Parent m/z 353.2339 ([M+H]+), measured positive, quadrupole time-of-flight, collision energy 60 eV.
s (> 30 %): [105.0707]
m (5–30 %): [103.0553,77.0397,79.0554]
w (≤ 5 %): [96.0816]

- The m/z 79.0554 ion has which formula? C6H7+
- Interpret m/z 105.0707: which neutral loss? C13H20N4O
- Identify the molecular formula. C21H28N4O
- Structure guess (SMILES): C1CN(Cc2ccc(C)cc2)CCCC1N(Cc1cncnc1)C(C)=O
- Substance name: N-{1-[(4-methylphenyl)methyl]azepan-4-yl}-N-[(pyrimidin-5-yl)methyl]acetamide
